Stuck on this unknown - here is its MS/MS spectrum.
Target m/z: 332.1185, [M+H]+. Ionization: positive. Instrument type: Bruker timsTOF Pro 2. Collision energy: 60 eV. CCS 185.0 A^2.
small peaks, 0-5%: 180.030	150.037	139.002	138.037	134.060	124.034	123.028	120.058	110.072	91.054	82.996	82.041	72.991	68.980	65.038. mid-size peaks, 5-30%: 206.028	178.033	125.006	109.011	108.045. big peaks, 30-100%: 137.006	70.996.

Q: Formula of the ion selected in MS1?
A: C15H18N5O2S+
Q: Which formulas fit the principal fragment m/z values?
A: 206.028 C10H8NO2S+, 178.033 C9H8NOS+, 110.072 C5H8N3+
Q: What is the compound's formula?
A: C15H17N5O2S
Q: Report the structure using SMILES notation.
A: c1(-c2nc(C)c(C(=O)NCc3nncn3CC)s2)ccc(C)o1
